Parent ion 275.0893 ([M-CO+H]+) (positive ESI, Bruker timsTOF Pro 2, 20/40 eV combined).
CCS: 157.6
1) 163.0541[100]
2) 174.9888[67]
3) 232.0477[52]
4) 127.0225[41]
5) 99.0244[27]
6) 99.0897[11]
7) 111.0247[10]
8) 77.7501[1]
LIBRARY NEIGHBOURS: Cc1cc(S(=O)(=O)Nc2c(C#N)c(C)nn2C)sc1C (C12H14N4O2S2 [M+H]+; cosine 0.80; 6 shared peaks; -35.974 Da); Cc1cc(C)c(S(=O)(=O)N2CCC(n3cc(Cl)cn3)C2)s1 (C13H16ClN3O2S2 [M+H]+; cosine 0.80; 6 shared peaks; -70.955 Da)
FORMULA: C12H18N2O3S2
GROUPS: lactam, sulfonamide, thiophene
SMILES: C1CNC(=O)C(C)N(S(=O)(=O)c2sc(C)cc2C)C1
